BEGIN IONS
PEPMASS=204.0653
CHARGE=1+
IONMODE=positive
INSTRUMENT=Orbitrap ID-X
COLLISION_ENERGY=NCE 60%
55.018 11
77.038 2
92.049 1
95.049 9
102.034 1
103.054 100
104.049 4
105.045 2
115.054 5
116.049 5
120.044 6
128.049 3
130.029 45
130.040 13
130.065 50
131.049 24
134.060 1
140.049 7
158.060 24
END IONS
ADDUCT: [M+H]+
FORMULA: C11H9NO3
SMILES: Cc1c(C(=O)O)[nH]c(=O)c2ccccc12
